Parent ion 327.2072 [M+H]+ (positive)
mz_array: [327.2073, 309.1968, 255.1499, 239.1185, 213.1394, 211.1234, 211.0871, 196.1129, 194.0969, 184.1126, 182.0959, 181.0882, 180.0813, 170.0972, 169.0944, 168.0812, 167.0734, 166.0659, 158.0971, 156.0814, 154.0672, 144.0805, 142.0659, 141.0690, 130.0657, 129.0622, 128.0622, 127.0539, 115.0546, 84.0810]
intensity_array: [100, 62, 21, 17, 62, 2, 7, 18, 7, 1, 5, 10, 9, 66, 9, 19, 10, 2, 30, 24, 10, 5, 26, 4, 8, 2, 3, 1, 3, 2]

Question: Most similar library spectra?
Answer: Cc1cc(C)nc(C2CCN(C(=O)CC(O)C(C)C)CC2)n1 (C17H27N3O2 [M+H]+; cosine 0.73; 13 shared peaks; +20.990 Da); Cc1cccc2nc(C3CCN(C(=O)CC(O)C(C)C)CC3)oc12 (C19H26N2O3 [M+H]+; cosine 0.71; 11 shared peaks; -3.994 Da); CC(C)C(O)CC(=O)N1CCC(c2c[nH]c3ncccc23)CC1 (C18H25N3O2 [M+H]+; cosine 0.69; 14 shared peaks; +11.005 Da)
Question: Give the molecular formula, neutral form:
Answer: C20H26N2O2
Question: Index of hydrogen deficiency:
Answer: 9
Question: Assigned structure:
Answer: N1(C(=O)CC(O)C(C)C)CCC(c2cccc3cnccc23)CC1
Question: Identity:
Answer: 3-hydroxy-1-[4-(isoquinolin-5-yl)piperidin-1-yl]-4-methylpentan-1-one
Question: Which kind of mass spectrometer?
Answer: Bruker timsTOF Pro 2
Question: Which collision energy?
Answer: stepped 20/40/60 eV
Question: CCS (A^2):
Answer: 182.2
